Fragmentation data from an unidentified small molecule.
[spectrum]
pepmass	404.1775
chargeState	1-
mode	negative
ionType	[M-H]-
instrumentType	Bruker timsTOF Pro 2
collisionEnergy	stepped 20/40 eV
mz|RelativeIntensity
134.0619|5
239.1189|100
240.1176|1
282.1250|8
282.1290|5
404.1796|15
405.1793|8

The [M-H]- assignment implies a neutral mass of 404.1775 + 1.0073 = 405.1848 Da.
103 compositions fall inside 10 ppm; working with C24H24FN3O2 (-1.2 ppm; RDBE 14).
Key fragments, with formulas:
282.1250 C16H16N3O2-, loss of C8H7F
239.1189 C15H15N2O-, loss of C9H8FNO
Candidate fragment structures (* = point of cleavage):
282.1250 *NC(=O)N(Cc1ccccc1)Cc1cccc(C(N)=O)c1
239.1189 *N(Cc1ccccc1)Cc1cccc(C(N)=O)c1
Our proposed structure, NC(=O)c1cccc(CN(Cc2ccccc2)C(=O)NCCc2ccc(F)cc2)c1, matches the formula C24H24FN3O2.
